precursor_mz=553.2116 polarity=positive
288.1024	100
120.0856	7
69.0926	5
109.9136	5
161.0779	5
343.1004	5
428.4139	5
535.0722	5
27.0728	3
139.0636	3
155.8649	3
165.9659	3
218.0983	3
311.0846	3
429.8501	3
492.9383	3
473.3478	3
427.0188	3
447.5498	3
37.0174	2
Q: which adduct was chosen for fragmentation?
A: [2M+Na]+
Q: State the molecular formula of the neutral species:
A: C14H16FNO3
Q: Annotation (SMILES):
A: Cc1ccc(C(=O)N2CCC(C)(C(=O)O)C2)c(F)c1
Q: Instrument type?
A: Bruker timsTOF Pro 2
Q: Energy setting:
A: 60 eV
Q: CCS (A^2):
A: 279.1
